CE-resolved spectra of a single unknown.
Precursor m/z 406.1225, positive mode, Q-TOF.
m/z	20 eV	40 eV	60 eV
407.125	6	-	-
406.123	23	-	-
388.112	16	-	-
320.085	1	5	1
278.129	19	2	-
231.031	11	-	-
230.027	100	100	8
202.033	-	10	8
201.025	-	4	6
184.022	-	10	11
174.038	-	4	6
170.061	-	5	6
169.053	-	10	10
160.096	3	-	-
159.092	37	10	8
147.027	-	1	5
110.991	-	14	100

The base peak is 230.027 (C12H8NO2S+) when the collision energy is low and 110.991 (C5H3OS+) when it is high.
Note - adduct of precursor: [M+H]+. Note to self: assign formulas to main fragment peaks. 388.112 C22H18N3O2S+, 278.129 C17H16N3O+, 230.027 C12H8NO2S+, 202.033 C11H8NOS+, 184.022 C11H6NS+, 159.092 C10H11N2+, 110.991 C5H3OS+. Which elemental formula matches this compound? C22H19N3O3S. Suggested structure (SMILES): O=C(Nc1ccccc1N1CCCC1=O)c1cccc(NC(=O)c2cccs2)c1.
